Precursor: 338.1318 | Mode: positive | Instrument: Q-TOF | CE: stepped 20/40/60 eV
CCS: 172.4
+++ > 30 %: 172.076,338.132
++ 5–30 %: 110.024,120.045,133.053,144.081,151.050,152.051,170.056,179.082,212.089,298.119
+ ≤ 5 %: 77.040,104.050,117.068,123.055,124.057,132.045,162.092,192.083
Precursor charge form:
[M+H]+
What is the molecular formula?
C16H17F2N3O3
Structure, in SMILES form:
Cc1cc(C(=O)NC2CCN(c3ccccc3OC(F)F)C2)no1
Compound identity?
N-{1-[2-(difluoromethoxy)phenyl]pyrrolidin-3-yl}-5-methyl-1,2-oxazole-3-carboxamide
